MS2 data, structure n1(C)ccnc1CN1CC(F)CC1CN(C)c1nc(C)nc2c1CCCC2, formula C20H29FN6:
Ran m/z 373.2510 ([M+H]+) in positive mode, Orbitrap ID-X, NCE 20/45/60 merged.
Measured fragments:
# > 30 %
95.0601 [C5H7N2+] 373.2507 [C20H30FN6+]
# 5–30 %
94.0648 [C6H8N+] 196.1243 [C10H15FN3+] 242.1652 [C15H20N3+]
# ≤ 5 %
54.0336 [C3H4N+] 114.0710 [C6H9FN+] 176.1181 [C10H14N3+] 178.1338 [C10H16N3+] 190.1336 [C11H16N3+] 291.1980 [C16H24FN4+]
